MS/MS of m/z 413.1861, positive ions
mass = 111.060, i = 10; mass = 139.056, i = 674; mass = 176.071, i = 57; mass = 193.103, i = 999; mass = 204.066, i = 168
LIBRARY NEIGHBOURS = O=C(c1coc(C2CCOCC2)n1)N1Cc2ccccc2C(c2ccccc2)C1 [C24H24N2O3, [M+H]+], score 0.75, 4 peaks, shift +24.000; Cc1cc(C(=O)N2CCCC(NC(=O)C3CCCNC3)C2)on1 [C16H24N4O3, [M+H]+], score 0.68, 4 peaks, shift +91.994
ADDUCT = [M+H]+
CANDIDATE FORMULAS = C23H25FN2O4 (-2.5 ppm), C19H29N2O6P (+6.1 ppm), C17H31F2N2O3PS (+6.6 ppm); 130 CHNOPSFCl formulas within 10 ppm
FORMULA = C23H25FN2O4
FRAGMENTS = 204.066 C11H10NO3+; 193.103 C12H14FO+; 139.056 C8H8FO+
SMILES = CC(NC(=O)CN1C(=O)CCOc2ccccc21)c1ccc(OCC2CC2)c(F)c1
NAME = N-{1-[4-(cyclopropylmethoxy)-3-fluorophenyl]ethyl}-2-(4-oxo-2,3,4,5-tetrahydro-1,5-benzoxazepin-5-yl)acetamide
INSTRUMENT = Bruker timsTOF Pro 2
COLLISION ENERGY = 20 eV
CCS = 287.5
